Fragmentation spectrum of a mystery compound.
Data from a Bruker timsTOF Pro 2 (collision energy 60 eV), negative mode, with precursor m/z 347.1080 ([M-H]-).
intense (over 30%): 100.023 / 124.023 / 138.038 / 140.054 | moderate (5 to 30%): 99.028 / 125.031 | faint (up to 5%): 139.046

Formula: C17H20N2O4S
Structural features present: carboxylic acid; amide; methoxy; benzene ring; thiazole
Can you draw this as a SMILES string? COc1ccc(CNC(=O)Cc2csc(C(C)C)n2)cc1C(=O)O
Common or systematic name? 2-methoxy-5-({2-[2-(propan-2-yl)-1,3-thiazol-4-yl]acetamido}methyl)benzoic acid
